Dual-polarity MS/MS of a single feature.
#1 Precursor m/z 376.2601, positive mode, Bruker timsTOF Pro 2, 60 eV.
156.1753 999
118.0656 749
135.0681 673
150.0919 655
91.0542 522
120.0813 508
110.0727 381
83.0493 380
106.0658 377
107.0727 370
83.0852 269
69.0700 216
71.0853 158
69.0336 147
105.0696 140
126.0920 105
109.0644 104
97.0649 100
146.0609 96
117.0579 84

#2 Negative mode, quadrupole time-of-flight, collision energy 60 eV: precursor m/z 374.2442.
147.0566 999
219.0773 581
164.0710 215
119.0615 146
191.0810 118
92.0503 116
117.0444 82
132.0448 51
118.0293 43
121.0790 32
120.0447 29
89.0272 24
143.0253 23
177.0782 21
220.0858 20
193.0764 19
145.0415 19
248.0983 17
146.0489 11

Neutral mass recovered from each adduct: 375.2528 from 376.2601 as [M+H]+, 375.2515 from 374.2442 as [M-H]-.
Identify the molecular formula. C21H33N3O3
Major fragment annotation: from the [M+H]+ precursor, 156.1753 C10H22N+, 150.0919 C9H12NO+, 135.0681 C8H9NO+, 118.0656 C8H8N+, 91.0542 C7H7+
Tentative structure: N(C(=O)COC)c1cccc(CNC(=O)N2CCC(C)(C)CC(C)(C)C2)c1
